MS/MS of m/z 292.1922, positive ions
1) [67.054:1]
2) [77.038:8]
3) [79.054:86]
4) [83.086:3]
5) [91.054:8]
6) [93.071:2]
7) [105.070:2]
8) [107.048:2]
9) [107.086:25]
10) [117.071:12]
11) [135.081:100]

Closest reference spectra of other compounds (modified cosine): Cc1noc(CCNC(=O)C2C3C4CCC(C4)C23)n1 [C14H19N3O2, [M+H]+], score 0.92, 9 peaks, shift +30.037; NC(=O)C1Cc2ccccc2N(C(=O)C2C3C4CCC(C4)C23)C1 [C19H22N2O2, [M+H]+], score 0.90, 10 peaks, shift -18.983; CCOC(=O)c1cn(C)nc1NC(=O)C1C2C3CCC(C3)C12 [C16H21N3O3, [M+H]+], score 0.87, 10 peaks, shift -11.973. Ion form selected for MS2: [M+H]+. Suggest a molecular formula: C17H25NO3. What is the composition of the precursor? C17H26NO3+. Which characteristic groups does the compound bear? ester, amide. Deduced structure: O=C(CNC(=O)C1C2C3CCC(C3)C12)OC1CCCCC1. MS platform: Bruker timsTOF Pro 2. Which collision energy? 40 eV. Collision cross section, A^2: 180.0.
